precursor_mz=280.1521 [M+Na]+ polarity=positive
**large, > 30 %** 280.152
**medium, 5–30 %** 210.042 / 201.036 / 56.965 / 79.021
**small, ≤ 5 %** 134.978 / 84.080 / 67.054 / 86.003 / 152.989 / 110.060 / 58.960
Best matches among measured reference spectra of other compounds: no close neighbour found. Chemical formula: C13H23NO4. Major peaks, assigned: 84.080 C5H10N+. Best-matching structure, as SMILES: O(C)C1CN(C(=O)C(CC)C(=O)OC)CCC1C. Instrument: Orbitrap ID-X. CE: stepped or merged NCE 20/30/60.
